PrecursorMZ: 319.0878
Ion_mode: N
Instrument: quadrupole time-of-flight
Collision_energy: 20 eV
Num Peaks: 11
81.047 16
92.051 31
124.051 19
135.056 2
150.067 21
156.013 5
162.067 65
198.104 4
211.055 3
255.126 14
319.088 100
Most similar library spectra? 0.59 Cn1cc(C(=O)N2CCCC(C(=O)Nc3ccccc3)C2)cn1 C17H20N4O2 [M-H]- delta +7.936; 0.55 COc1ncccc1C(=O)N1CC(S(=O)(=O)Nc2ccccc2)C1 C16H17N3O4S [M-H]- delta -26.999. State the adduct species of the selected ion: [M-H]-. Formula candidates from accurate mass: C14H16N4O3S (+2.4 ppm), C12H21N2O4PS (-2.8 ppm), C8H21ClN4O5S (+9.2 ppm), C11H18Cl2N6O (+9.9 ppm); 74 CHNOPSFCl formulas within 10 ppm. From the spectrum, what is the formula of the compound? C14H16N4O3S. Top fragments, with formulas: 162.067 C8H8N3O-, 150.067 C7H8N3O-, 124.051 C5H6N3O-, 92.051 C6H6N-, 81.047 C4H5N2-. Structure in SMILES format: C1C(S(=O)(=O)Nc2ccccc2)CN1C(=O)c1cc(C)n[nH]1.
